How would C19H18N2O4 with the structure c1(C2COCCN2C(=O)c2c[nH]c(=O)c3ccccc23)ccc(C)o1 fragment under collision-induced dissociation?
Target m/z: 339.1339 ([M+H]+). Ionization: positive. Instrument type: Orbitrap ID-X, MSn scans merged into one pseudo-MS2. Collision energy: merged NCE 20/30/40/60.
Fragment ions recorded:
172.0392   100 (C10H6NO2+), 89.0385   97 (C7H5+), 215.0816   34 (C12H11N2O2+), 144.0443   22 (C9H6NO+), 117.0334   8 (C8H5O+), 116.0494   6 (C8H6N+), 162.0549   5 (C9H8NO2+), 86.0600   4 (C4H8NO+), 63.0229   4 (C5H3+), 339.1337   2 (C19H19N2O4+)
